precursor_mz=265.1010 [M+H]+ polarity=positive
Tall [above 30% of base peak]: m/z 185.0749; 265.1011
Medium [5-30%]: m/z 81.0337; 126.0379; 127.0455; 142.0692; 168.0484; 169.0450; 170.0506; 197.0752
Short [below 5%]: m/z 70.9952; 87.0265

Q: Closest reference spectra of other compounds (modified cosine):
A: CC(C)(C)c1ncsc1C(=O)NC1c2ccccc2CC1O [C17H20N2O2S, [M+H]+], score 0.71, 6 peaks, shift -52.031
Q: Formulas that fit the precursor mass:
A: C21H12 (-0.7 ppm), C13H16N2O2S (+1.8 ppm), C10H14F2N2O4 (+5.9 ppm); 24 CHNOPSFCl formulas within 10 ppm
Q: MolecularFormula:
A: C13H16N2O2S
Q: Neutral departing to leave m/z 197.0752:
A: C4H4O
Q: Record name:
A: N-[(furan-2-yl)methyl]-4-methyl-2-(propan-2-yl)-1,3-thiazole-5-carboxamide
Q: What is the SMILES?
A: Cc1nc(C(C)C)sc1C(=O)NCc1ccco1
Q: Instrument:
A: Bruker timsTOF Pro 2
Q: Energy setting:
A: stepped 20/40/60 eV
Q: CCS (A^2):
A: 164.9
